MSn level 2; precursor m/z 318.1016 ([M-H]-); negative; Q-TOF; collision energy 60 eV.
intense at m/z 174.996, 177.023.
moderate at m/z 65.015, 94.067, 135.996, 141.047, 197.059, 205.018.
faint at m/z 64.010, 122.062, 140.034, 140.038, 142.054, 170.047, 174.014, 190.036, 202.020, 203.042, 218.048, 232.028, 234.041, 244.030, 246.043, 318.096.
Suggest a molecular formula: C16H18ClN3O2. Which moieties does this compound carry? amide, alcohol, benzene ring, pyrazole, aryl chloride. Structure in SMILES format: CN(CC1(CO)CC1)C(=O)c1cc(-c2ccc(Cl)cc2)n[nH]1. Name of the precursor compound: 3-(4-chlorophenyl)-N-{[1-(hydroxymethyl)cyclopropyl]methyl}-N-methyl-1H-pyrazole-5-carboxamide.
